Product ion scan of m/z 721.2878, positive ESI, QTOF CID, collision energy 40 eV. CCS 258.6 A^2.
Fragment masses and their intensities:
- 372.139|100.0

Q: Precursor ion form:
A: [2M+Na]+
Q: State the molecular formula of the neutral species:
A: C19H21F2NO3
